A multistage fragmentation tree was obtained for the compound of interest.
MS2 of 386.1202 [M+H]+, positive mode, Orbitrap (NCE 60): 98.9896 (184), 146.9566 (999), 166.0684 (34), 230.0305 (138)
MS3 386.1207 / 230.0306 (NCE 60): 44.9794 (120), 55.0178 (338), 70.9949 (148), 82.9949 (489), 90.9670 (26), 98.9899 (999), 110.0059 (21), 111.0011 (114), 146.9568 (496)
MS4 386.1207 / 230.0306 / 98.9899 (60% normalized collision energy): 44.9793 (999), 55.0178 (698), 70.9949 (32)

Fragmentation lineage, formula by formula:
C16H24N3O4S2+, minus C7H12N2O2 gives C9H12NO2S2+
formula: C16H23N3O4S2
smiles: CC1(C)C(=O)NCCN1C(=O)C1CCCCN1S(=O)(=O)c1cccs1
